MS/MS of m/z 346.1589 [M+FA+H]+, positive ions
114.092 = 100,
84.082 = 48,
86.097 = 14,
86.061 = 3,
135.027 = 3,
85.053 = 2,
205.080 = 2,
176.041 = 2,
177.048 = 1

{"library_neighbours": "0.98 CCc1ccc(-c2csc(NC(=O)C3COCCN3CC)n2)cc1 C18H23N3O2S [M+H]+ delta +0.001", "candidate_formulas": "C16H23ClFNO (+3.1 ppm), C15H23FNO2P (+3.7 ppm), C14H19F2N3O2 (+5.4 ppm); 25 CHNOPSFCl formulas within 10 ppm", "formula": "C14H19F2N3O2", "diagnostic_ions": "84.082 = tetrahydropyridinium (piperidine type)", "smiles": "O=C(NCc1ccc(O)nc1)C1CCN(CC(F)F)CC1", "instrument": "Bruker timsTOF Pro 2", "collision_energy": "60 eV", "ccs": "190.7"}
